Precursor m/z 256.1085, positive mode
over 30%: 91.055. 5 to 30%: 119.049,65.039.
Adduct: [M+H-NH3]+
Candidate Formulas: C14H16N4O2 (+1.6 ppm), C11H17FN4O3 (-2.6 ppm), C11H20ClF3N2 (+3.9 ppm), C13H21ClN2O2 (-5.1 ppm), C9H22FN2O4P (-8.6 ppm); 20 CHNOPSFCl formulas within 10 ppm
Formula: C14H16N4O2
Precursor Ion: C14H14N3O2+
Fragments: 119.049 C8H7O+, 91.055 C7H7+
Smiles: Cc1ccc(C(=O)Nc2ccn(CCC(N)=O)n2)cc1
Instrument: Bruker timsTOF Pro 2
Collision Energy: 60 eV
Ccs: 158.4
